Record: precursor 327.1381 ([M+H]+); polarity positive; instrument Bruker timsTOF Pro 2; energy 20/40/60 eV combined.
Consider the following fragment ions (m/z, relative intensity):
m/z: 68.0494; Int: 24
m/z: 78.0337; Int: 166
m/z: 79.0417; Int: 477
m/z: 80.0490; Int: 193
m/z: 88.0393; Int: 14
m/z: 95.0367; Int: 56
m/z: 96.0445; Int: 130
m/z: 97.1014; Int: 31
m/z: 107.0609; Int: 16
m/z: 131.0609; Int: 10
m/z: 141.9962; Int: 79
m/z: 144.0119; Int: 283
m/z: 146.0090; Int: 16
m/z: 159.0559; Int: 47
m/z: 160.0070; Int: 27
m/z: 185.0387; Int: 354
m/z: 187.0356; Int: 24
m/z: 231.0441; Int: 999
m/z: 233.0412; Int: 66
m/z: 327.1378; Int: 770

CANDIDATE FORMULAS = C8H19F5N6S (-1.2 ppm), C15H22N2O4S (+2.4 ppm), C13H24FO6P (+4.2 ppm), C11H22N2O9 (-5.2 ppm), C12H20F2N2O6 (+5.8 ppm); 54 CHNOPSFCl formulas within 10 ppm
FORMULA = C15H22N2O4S
FRAGMENTS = 231.0441 C8H11N2O4S+, 144.0119 C5H6NO2S+, 80.0490 C5H6N+, 79.0417 C5H5N+, 78.0337 C5H4N+
SMILES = CN(CC(=O)OC1CCCCCC1)S(=O)(=O)c1cccnc1
